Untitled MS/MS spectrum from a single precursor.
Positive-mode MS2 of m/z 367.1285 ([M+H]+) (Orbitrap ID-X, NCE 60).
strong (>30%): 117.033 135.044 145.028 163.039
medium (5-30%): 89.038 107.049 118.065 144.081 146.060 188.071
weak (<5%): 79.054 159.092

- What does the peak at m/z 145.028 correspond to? C9H5O2+
- Anyone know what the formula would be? C20H18N2O5
- Identify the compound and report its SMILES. O=C(C=Cc1ccc(O)c(O)c1)NC(Cc1c[nH]c2ccccc12)C(=O)O
- Annotated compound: N-Caffeoyltryptophan
